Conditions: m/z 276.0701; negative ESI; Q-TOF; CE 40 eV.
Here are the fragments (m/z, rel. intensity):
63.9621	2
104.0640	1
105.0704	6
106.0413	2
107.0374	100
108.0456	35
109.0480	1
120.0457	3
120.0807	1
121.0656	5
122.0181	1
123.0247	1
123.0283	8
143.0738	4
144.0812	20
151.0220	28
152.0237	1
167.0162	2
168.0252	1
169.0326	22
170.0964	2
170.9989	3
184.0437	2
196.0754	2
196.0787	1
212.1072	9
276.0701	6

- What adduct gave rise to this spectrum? [M-H]-
- Molecular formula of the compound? C14H15NO3S
- Which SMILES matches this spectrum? Cc1ccc(C)c(S(=O)(=O)Nc2cccc(O)c2)c1
